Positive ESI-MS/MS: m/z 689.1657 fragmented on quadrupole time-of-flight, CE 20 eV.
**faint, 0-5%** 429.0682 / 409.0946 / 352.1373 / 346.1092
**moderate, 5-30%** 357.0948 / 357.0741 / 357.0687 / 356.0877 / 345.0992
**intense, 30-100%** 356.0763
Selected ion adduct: [2M+Na]+. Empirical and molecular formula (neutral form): C12H14F3N5OS. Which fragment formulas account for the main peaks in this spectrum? 356.0763 C12H14F3N5NaOS+.
